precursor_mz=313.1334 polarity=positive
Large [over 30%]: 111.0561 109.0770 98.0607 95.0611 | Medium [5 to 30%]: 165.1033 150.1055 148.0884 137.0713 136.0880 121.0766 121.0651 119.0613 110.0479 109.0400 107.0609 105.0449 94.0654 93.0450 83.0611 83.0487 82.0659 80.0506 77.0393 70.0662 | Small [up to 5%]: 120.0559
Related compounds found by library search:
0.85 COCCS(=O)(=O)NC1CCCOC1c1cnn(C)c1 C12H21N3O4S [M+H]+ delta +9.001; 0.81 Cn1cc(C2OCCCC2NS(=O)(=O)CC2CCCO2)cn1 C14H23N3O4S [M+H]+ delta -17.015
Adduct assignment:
[M+H]+
Calc. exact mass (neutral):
312.1256
Possible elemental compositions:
C13H20N4O3S (+1.6 ppm), C18H17FN2O2 (-4.1 ppm), C10H24N4O3S2 (-9.2 ppm), C8H18F2N8OS (-10.0 ppm); 42 CHNOPSFCl formulas within 10 ppm
Which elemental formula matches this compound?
C13H20N4O3S
Which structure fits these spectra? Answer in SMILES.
c1c(C2OCCCC2NS(=O)(=O)CCCC#N)cnn1C
Instrument:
Bruker timsTOF Pro 2
Energy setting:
60 eV
CCS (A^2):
164.6
